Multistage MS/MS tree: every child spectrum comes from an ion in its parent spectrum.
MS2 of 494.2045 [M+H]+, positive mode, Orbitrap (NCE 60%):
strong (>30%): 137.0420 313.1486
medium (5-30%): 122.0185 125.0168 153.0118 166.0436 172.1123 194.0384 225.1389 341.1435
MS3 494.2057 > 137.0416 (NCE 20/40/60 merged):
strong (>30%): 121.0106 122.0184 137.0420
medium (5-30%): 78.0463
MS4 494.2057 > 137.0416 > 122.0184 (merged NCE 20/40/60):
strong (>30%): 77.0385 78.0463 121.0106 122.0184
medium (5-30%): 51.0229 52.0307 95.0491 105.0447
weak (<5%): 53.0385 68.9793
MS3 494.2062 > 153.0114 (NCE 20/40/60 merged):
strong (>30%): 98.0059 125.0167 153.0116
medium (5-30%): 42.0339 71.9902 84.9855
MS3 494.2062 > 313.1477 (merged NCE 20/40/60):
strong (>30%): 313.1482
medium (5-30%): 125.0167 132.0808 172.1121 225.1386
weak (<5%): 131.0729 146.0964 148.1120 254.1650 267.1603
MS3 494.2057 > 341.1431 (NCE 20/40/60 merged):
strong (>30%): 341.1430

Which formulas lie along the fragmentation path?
C26H32N5OS2+ -(C18H23N5OS)-> C8H9S+ -(CH3)-> C7H6S+
C26H32N5OS2+ -(C20H27N3S)-> C6H5N2OS+
C26H32N5OS2+ -(C9H11NOS)-> C17H21N4S+
C26H32N5OS2+ -(C8H11NS)-> C18H21N4OS+
Formula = C26H31N5OS2
Smiles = CSc1ccc(CNC(=O)CSc2nccc(N3CCN(c4cc(C)ccc4C)CC3)n2)cc1
